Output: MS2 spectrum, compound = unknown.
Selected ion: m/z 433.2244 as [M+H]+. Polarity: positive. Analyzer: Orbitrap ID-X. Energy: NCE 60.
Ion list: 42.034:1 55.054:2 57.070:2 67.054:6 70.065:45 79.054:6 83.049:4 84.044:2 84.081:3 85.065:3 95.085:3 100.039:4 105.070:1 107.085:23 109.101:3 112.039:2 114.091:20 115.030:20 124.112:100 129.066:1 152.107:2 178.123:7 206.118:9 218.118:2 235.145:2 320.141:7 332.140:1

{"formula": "C22H29FN4O4", "groups": "amide; lactam; pyrrolidine; pyrimidine; aryl fluoride", "smiles": "O=C(C1CC(=O)N(C2CCOCC2)C1)N1CC2CCCC2(COc2ncc(F)cn2)C1"}
